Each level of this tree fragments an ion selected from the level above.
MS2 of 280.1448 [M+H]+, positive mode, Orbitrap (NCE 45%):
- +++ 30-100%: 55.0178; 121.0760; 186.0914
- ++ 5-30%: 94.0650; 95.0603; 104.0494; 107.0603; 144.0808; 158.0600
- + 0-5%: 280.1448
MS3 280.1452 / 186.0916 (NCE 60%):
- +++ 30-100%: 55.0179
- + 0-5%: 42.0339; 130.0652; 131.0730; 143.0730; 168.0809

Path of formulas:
C17H18N3O+, minus C5H6N2 gives C12H12NO+
1. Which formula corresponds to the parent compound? C17H17N3O
2. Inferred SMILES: Cn1cc(C(=O)C2CCc3nc[nH]c3C2)c2ccccc21
3. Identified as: Ramosetron
